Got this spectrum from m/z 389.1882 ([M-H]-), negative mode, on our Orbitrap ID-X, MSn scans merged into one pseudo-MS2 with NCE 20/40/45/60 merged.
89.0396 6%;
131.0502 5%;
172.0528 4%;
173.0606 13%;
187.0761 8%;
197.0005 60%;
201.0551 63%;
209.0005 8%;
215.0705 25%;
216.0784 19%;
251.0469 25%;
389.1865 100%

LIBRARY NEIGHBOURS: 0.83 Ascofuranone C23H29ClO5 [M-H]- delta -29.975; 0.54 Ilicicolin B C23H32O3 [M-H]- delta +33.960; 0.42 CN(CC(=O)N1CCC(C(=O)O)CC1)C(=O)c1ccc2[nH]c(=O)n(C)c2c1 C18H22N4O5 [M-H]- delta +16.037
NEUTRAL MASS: 390.1962
CANDIDATE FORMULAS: C21H33ClF2S (-1.2 ppm), C18H31ClF4O2 (+1.6 ppm), C14H27FN8O2S (-1.8 ppm), C23H31ClO3 (-1.8 ppm), C24H26F4 (-4.1 ppm); 41 CHNOPSFCl formulas within 5 ppm
FORMULA: C23H31ClO3
FRAGMENTS: 215.0705 C13H11O3-, 201.0551 C12H9O3-, 197.0005 C9H6ClO3-
NAME: Ilicicolin A
SMILES: CC(C)=CCCC(C)=CCCC(C)=CCc1c(O)c(Cl)c(C)c(C=O)c1O
